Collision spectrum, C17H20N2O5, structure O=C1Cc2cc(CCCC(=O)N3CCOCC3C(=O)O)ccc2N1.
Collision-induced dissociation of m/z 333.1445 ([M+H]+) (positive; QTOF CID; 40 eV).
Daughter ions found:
strong (>30%): 146.061 156.081 160.076 184.077 202.087
medium (5-30%): 86.060 118.065 132.066 132.081 146.097 174.092
weak (<5%): 129.070
Collision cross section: 177.3
